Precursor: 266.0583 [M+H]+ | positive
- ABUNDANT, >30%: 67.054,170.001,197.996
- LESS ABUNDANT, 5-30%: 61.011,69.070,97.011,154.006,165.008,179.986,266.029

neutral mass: 265.0506
formula: C13H12ClNO3
fragments: 197.996 C8H5ClNO3+, 154.006 C7H5ClNO+, 69.070 C5H9+, 67.054 C5H7+
smiles: O=C(O)c1ccc(NC(=O)C2CC=CC2)cc1Cl
instrument: Orbitrap ID-X
collision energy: 30% (normalized)
